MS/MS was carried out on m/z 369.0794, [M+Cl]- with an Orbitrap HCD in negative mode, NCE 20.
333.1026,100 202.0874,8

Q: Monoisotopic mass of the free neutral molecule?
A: 334.1100
Q: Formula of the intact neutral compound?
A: C15H18N4O3S
Q: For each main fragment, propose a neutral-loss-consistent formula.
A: 333.1026 C15H17N4O3S-, 202.0874 C12H12NO2-
Q: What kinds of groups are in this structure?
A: ester, amide, thioether, benzene ring
Q: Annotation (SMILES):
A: CC(C)OC(=O)c1cccc(NC(=O)CSc2nncn2C)c1
